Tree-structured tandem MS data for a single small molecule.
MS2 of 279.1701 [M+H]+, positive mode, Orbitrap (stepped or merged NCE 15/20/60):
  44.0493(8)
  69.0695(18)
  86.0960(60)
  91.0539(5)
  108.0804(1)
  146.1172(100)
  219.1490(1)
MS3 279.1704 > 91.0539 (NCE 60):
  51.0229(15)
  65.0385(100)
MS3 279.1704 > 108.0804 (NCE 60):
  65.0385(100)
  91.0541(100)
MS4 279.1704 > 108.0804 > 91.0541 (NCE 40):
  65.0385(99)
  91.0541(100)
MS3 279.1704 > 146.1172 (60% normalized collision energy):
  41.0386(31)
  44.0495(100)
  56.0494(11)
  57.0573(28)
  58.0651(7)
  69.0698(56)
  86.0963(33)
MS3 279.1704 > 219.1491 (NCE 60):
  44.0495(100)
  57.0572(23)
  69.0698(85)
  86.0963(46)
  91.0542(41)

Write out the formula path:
C15H23N2O3+ -(C8H16N2O3)-> C7H7+
C15H23N2O3+ -(C8H13NO3)-> C7H10N+ -(H3N)-> C7H7+
C15H23N2O3+ -(C8H7NO)-> C7H16NO2+
C15H23N2O3+ -(C2H4O2)-> C13H19N2O+
- Formula: C15H22N2O3
- Structure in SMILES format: CCC(C)C(NC(=O)NCc1ccccc1)C(=O)OC
